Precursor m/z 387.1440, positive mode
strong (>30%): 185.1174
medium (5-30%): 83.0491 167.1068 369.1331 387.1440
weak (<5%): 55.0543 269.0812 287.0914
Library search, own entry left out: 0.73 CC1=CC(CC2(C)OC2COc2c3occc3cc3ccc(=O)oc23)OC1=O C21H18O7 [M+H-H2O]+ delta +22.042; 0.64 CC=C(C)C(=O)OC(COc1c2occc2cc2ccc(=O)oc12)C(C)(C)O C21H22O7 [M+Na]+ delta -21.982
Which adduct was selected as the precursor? [M+H]+
So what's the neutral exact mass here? 386.1366
From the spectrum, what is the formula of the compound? C21H22O7
Major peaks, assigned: 369.1331 C21H21O6+, 185.1174 C10H17O3+, 167.1068 C10H15O2+, 83.0491 C5H7O+
Write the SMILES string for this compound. CC=C(C)C(=O)OC(COc1c2ccoc2cc2oc(=O)ccc12)C(C)(C)O
Name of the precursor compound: Ostruthol
MS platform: Orbitrap ID-X
Collision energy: 15% (normalized)
